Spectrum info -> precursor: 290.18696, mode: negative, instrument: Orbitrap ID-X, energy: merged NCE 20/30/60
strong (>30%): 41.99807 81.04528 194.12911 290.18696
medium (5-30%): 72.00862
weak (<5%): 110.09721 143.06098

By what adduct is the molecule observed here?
[M-H]-
Uncharged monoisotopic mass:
291.1947
Formula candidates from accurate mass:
C11H26ClN7 (+1.4 ppm), C16H25N3O2 (-1.5 ppm), C9H22FN9O (+3.8 ppm), C9H25N9S (-3.9 ppm)
What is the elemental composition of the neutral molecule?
C16H25N3O2
What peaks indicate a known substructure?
41.99807 = cyanate
Substructure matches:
amide, alcohol, pyrazole
Output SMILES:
CCC(CC)n1nc(C)cc1C(=O)NC1C=CC(CO)C1
